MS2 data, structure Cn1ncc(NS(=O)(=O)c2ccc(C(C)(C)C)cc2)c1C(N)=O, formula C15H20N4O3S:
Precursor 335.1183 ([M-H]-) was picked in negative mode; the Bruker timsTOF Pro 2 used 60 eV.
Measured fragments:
63.9619 → 5 (O2S-)
117.0717 → 4 (C9H9-)
133.0667 → 3
133.1026 → 62 (C10H13-)
149.0981 → 14
181.0335 → 31 (C9H9O2S-)
197.0643 → 100 (C10H13O2S-)
197.0944 → 2
198.1038 → 4
276.0816 → 34 (C13H14N3O2S-)
